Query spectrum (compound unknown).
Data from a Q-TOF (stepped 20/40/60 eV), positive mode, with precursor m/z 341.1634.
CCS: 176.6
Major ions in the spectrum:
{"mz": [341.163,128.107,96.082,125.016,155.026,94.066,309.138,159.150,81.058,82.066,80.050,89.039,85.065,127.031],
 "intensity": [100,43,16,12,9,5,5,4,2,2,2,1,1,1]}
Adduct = [M+H]+
Neutral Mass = 340.1554
Fragments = 155.026 C8H8ClO+, 128.107 C7H14NO+, 125.016 C7H6Cl+, 96.082 C6H10N+, 94.066 C6H8N+
Formula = C17H25ClN2O3
Smiles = O(C)C1CC(CN(C)C(=O)Cc2cc(Cl)ccc2OC)N(C)C1
